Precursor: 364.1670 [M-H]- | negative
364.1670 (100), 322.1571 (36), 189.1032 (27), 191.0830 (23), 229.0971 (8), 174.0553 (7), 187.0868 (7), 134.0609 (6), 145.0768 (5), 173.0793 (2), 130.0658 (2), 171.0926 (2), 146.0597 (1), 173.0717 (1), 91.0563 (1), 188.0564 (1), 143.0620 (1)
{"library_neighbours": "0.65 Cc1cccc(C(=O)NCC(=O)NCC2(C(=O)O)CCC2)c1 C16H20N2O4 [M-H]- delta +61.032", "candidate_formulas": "C21H23N3O3 (+0.9 ppm), C14H23N9OS (-1.0 ppm), C13H24FN5O6 (+8.8 ppm); 55 CHNOPSFCl formulas within 10 ppm", "formula": "C21H23N3O3", "smiles": "C(=O)(NCC(=O)N1CCc2c(cccc2NC(C)=O)C1)c1ccccc1C", "instrument": "Bruker timsTOF Pro 2", "collision_energy": "stepped 20/40/60 eV", "ccs": "194.5"}
